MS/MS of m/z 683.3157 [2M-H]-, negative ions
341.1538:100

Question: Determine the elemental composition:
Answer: C16H26N2O4S
Question: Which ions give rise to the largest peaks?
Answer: 341.1538 C16H25N2O4S-
Question: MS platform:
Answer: Bruker timsTOF Pro 2
Question: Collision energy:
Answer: 40 eV
Question: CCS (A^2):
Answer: 245.6
